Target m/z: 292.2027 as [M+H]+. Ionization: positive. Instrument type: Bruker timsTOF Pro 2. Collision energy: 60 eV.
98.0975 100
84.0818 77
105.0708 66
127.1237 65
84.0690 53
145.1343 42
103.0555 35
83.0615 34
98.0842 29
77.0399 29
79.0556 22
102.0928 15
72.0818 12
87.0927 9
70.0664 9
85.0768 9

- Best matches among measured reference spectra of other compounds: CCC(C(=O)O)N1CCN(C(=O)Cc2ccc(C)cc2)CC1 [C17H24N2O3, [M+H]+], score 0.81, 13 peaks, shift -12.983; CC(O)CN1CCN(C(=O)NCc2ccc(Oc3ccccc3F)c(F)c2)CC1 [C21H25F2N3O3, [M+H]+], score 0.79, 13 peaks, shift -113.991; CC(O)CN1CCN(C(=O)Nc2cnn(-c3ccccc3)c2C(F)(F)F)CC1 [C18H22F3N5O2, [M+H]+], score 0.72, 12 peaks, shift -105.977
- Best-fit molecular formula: C16H25N3O2
- What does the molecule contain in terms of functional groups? alcohol, tertiary amine, urea, benzene ring, piperazine
- Canonical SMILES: CC(O)CN1CCN(C(=O)NCCc2ccccc2)CC1
